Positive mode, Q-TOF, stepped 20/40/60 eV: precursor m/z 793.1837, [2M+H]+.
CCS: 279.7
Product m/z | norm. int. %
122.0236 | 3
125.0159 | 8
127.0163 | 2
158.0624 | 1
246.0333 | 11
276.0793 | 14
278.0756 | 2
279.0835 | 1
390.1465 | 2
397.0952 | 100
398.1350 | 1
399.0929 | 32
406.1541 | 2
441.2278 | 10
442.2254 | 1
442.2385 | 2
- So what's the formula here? C21H17ClN2O4
- What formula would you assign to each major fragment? 397.0952 C21H18ClN2O4+, 125.0159 C7H6Cl+
- Diagnostic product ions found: 125.0159 = chlorobenzyl
- Which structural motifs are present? amide; benzene ring; pyridine; aryl chloride
- 2D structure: c1(Cn2cc(C(=O)Nc3cccc4c3OCCO4)ccc2=O)ccccc1Cl
